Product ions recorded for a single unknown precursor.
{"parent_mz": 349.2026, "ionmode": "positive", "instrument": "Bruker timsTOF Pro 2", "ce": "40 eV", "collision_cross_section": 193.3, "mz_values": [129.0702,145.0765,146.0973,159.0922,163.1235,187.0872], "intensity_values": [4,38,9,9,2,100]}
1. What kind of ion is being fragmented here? [M+H]+
2. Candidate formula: C21H24N4O
3. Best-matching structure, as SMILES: n1c(CCC(=O)N2CC(N)C(c3ccccc3)C2)[nH]c2cccc(C)c12
